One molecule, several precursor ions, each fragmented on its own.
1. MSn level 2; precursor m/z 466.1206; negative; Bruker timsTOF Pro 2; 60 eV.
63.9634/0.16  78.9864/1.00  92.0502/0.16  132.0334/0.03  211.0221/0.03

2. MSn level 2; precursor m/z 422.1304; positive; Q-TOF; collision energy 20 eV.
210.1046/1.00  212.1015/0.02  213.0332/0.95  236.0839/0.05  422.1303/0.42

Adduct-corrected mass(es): 421.1224 from 466.1206 as [M+HCOO]-, 421.1231 from 422.1304 as [M+H]+.
{"formula": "C20H24ClN3O3S", "fragments": "from the [M+HCOO]- precursor, 92.0502 C6H6N-, 78.9864 CH3O2S-, 63.9634 O2S-", "smiles": "CC1(c2ccc(Cl)cc2)CCN(C(=O)NCc2ncccc2S(C)(=O)=O)CC1"}
